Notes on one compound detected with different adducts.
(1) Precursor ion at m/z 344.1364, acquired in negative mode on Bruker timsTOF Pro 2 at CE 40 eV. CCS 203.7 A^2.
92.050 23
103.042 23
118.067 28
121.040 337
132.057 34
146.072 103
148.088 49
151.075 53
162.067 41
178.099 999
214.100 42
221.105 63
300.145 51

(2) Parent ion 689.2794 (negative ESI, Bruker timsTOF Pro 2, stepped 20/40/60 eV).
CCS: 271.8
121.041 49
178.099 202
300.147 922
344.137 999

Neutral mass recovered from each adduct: 345.1437 from 344.1364 as [M-H]-; 345.1433 from 689.2794 as [2M-H]-.
1. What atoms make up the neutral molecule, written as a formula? C16H19N5O4
2. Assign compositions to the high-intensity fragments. from the [M-H]- precursor, 300.145 C15H18N5O2-, 221.105 C10H13N4O2-, 178.099 C9H12N3O-, 146.072 C8H8N3-, 121.040 C6H5N2O-
3. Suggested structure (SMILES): C1(c2n[nH]c(COC)n2)CCCCN1C(=O)c1ccc(C(=O)O)cn1
